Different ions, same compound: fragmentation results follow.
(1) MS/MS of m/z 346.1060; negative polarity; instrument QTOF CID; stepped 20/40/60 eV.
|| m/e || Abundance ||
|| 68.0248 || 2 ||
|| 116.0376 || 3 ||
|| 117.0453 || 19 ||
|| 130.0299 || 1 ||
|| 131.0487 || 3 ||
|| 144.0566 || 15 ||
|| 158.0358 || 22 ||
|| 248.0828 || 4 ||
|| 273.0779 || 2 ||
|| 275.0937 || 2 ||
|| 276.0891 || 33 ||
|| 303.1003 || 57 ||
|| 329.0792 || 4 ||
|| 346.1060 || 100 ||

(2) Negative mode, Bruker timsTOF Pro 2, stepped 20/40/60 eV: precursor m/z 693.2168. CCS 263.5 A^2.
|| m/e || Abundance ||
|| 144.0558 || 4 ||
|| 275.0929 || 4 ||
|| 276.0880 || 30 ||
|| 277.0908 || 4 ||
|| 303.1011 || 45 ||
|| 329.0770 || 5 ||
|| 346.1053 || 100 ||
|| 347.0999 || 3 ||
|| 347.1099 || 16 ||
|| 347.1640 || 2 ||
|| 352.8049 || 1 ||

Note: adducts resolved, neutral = 347.1133 from 346.1060 as [M-H]-, 347.1120 from 693.2168 as [2M-H]-.
- Deduce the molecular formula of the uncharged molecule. C17H13N7O2
- Major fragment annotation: from the [2M-H]- precursor, 346.1053 C17H12N7O2-, 303.1011 C16H11N6O-, 144.0558 C8H6N3-
- What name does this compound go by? 5-[4-(4H-1,2,4-triazol-4-yl)benzamido]-1H-indazole-3-carboxamide
- Translate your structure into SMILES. NC(=O)c1n[nH]c2ccc(NC(=O)c3ccc(-n4cnnc4)cc3)cc12
